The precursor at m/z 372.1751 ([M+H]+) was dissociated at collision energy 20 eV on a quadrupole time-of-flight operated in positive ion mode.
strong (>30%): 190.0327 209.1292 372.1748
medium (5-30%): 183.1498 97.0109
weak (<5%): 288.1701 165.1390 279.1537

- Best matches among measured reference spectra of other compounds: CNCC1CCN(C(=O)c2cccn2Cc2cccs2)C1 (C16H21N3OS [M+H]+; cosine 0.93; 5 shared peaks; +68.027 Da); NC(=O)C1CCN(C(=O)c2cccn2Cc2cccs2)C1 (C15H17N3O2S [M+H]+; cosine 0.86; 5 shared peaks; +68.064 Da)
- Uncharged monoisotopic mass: 371.1667
- Which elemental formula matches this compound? C20H25N3O2S
- What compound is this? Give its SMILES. O=C(c1cccn1Cc1cccs1)N1CCC(N2CCCCC2=O)CC1
